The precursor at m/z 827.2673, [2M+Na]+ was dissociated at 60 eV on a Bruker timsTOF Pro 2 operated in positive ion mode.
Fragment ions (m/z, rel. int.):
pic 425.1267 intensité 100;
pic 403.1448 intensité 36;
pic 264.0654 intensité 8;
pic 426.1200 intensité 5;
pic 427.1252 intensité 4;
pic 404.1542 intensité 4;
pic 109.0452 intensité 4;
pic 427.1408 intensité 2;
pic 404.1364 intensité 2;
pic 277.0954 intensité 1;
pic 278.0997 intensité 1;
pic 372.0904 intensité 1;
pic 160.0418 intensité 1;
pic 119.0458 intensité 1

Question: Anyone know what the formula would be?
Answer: C24H19FN2O3
Question: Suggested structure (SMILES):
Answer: c1cccc(F)c1CN(C)C(=O)c1cccc(CN2C(=O)c3ccccc3C2=O)c1
